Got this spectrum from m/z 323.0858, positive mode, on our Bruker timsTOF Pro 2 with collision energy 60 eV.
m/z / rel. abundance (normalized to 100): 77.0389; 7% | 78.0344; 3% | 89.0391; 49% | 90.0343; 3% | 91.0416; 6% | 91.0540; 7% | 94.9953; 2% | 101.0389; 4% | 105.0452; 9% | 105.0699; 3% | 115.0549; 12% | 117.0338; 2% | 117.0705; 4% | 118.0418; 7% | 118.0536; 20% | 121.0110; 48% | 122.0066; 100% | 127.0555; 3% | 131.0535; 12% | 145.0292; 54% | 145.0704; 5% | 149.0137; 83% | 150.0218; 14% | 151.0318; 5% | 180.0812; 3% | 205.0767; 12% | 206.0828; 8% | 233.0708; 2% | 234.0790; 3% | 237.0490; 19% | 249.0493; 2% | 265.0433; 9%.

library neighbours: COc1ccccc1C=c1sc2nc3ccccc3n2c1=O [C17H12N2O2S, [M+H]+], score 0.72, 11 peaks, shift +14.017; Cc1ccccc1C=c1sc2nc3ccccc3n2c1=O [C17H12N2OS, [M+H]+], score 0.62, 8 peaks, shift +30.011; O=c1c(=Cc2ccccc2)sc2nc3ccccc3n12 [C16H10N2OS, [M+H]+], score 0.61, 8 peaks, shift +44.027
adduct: [M+H]+
neutral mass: 322.0776
candidate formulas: C15H12F6O (-2.2 ppm), C18H14N2O2S (+2.9 ppm), C10H10F4N6O2 (-5.0 ppm), C11H11FN8OS (+7.7 ppm), C14H18Cl2F2N2 (-9.3 ppm); 83 CHNOPSFCl formulas within 10 ppm
formula: C18H14N2O2S
rdbe: 13
smiles: s1c(=Cc2ccccc2OCC)c(=O)n2c1nc1ccccc12
